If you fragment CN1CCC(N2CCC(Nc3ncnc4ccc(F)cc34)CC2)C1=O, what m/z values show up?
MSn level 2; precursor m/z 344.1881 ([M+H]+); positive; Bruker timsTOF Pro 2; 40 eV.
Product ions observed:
mz | rel_int | Ion
127.0871 | 100 | C6H11N2O+
110.0968 | 33 | C7H12N+
181.1340 | 31 | C10H17N2O+
99.0922 | 28 | C5H11N2+
164.0626 | 11 | C8H7FN3+
179.1186 | 10 | C10H15N2O+
83.0727 | 4 | C5H9N+
82.0648 | 3 | C5H8N+
153.1390 | 3 | C9H17N2+
153.1024 | 3 | C8H13N2O+
70.0650 | 3 | C4H8N+
230.1099 | 2 | C13H13FN3+
98.0605 | 2 | C5H8NO+
Collision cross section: 178.2
